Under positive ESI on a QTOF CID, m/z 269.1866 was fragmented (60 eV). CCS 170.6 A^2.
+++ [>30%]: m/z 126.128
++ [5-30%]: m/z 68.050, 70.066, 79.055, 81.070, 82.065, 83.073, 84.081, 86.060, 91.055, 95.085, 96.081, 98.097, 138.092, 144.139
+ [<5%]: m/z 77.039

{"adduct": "[M+H]+", "formula": "C14H24N2O3", "name": "1-{3-[3-(hydroxymethyl)-3-propylpyrrolidine-1-carbonyl]azetidin-1-yl}ethan-1-one", "smiles": "CCCC1(CO)CCN(C(=O)C2CN(C(C)=O)C2)C1"}
